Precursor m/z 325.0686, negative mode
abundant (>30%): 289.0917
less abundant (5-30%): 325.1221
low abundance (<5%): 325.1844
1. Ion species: [M+Cl]-
2. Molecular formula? C11H13F3N4O2
3. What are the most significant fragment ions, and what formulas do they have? 289.0917 C11H12F3N4O2-
4. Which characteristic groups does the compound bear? amide; lactam; pyrazole; trifluoromethyl
5. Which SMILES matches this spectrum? O=C1CCCC(C(=O)Nc2cnn(CC(F)(F)F)c2)N1
6. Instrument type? Orbitrap ID-X
7. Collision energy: 20% (normalized)
